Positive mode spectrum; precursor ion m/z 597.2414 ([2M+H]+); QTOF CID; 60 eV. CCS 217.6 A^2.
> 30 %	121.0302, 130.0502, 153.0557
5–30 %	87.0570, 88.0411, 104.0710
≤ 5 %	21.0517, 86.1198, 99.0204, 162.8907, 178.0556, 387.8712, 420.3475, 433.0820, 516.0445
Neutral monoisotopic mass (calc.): 298.1165. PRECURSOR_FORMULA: C26H37N4O12+. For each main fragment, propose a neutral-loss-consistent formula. 153.0557 C8H9O3+, 130.0502 C5H8NO3+, 121.0302 C7H5O2+. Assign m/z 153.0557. C8H9O3+. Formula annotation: C13H18N2O6. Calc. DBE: 6. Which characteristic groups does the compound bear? carboxylic acid, ester, methoxy, urea, furan. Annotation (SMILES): C(=O)(O)CCN(C)C(=O)NCc1cc(C(=O)OC)c(C)o1.
